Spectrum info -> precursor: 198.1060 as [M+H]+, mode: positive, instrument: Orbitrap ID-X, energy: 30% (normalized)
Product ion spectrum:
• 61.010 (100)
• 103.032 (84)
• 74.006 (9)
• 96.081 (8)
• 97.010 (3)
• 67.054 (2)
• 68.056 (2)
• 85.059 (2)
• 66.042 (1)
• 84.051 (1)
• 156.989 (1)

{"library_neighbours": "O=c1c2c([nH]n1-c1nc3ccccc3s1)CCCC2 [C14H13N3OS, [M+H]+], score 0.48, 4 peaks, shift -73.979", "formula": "C9H15N3S", "fragments": "103.032 C3H7N2S+, 96.081 C6H10N+, 74.006 C2H4NS+", "smiles": "C1NC(SC)=NCN1C(C)(C)C#C"}
